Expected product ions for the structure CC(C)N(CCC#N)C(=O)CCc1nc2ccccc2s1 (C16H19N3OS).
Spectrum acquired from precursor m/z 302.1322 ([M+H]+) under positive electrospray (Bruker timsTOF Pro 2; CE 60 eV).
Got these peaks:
**strong, over 30%** 109.0115 148.0224 162.0381
**medium, 5 to 30%** 104.0503 136.0221
**weak, up to 5%** 164.0341
Ion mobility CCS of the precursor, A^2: 166.4
